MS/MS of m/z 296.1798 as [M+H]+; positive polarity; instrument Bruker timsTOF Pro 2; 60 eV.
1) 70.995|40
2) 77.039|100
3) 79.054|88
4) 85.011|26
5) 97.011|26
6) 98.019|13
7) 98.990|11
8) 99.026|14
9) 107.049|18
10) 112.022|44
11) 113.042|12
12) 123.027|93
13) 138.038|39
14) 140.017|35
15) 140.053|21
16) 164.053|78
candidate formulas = C15H25N3OS (+2.3 ppm), C12H23F2N3O3 (+6.0 ppm), C17H26ClNO (+7.6 ppm), C8H22FN9S (+7.6 ppm); 16 CHNOPSFCl formulas within 10 ppm
formula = C15H25N3OS
fragments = 164.053 C9H10NS+, 123.027 C7H7S+, 79.054 C6H7+
groups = amide; secondary amine; pyrrolidine; thiazole
smiles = CNCC1CCN(C(=O)c2sc(C)nc2CC(C)C)C1
name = methyl({1-[2-methyl-4-(2-methylpropyl)-1,3-thiazole-5-carbonyl]pyrrolidin-3-yl}methyl)amine
